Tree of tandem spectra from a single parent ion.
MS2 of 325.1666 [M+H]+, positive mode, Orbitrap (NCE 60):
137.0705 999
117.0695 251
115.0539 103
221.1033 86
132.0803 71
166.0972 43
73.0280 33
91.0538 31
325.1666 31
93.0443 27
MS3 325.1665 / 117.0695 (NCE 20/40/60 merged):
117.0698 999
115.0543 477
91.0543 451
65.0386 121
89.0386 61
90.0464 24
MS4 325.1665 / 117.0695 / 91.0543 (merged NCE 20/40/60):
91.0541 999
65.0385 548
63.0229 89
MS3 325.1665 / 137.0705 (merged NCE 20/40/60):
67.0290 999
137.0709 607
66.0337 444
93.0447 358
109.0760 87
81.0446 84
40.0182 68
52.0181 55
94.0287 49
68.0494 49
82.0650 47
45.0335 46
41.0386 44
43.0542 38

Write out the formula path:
C18H21N4O2+, minus C9H12N4O2 gives C9H9+, minus C2H2 gives C7H7+
Formula: C18H20N4O2
Smiles: O=C(c1cc(N2CCOCC2)ncn1)N1CCc2ccccc2C1
